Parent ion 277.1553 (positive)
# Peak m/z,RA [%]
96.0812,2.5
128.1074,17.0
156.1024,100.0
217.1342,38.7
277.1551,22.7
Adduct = [M+H]+
Formula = C15H20N2O3
Fragments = 217.1342 C13H17N2O+, 156.1024 C8H14NO2+, 128.1074 C7H14NO+
Rdbe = 7
Smiles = COC(=O)C1CCCCN1CC(=O)Nc1ccccc1
Instrument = Bruker timsTOF Pro 2
Collision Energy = 20 eV
Ccs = 164.2
